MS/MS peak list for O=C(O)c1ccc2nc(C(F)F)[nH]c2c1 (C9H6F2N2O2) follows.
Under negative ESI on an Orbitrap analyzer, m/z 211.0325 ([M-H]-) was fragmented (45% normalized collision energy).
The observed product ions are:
dominant, above 30% of base peak: m/z 147.0357 [C8H4FN2-]
intermediate, 5-30%: m/z 127.0296 [C8H3N2-], 167.0418 [C8H5F2N2-], 191.0254 [C9H4FN2O2-]
minor, below 5%: m/z 119.0297, 211.0315 [C9H5F2N2O2-]
